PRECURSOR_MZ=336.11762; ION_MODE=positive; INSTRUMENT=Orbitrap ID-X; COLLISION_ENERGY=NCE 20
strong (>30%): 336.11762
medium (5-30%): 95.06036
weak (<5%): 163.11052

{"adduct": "[M+H]+", "neutral_mass": "335.1104", "formula": "C16H18FN3O2S", "fragments": "95.06036 C5H7N2+", "smiles": "Cc1cc(S(=O)(=O)N2CCN(c3ccccn3)CC2)ccc1F"}
